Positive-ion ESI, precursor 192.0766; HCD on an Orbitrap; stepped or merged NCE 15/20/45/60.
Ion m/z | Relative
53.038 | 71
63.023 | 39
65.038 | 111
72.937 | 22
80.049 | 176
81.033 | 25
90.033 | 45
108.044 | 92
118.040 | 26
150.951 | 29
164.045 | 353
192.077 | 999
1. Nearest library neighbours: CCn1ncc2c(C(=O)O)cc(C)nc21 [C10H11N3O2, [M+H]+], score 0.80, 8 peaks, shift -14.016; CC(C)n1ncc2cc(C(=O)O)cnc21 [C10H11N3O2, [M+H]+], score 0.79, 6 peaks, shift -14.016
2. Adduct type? [M+H]+
3. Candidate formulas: C9H9N3O2 (-0.8 ppm)
4. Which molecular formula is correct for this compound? C9H9N3O2
5. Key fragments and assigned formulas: 164.045 C7H6N3O2+
6. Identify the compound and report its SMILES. CCn1nnc2cc(C(=O)O)ccc21
